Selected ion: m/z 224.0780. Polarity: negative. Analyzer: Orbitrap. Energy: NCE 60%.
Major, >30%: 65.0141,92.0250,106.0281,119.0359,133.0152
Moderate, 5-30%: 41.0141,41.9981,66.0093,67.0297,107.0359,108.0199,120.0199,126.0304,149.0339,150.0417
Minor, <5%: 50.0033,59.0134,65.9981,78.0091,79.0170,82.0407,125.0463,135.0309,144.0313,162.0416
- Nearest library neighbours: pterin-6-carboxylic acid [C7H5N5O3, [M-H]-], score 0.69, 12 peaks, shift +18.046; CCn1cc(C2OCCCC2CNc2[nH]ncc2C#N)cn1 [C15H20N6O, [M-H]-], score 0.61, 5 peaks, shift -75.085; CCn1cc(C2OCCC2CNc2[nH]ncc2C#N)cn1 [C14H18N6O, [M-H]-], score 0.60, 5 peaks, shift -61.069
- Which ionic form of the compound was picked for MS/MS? [M-H]-
- Molecular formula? C8H11N5O3
- PRECURSOR_FORMULA: C8H10N5O3-
- Note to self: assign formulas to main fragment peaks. 133.0152 C5HN4O-; 119.0359 C5H3N4-; 106.0281 C4H2N4-
- How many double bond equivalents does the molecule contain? 6
- Can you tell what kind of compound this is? Imidazopyrimidines / Purines and purine derivatives
- Biosynthetic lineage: Alkaloids / Pseudoalkaloids
- What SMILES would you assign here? Nc1nc(=O)c2ncn(COCCO)c2[nH]1
- What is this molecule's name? acyclovir
- In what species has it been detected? Epicoccum nigrum
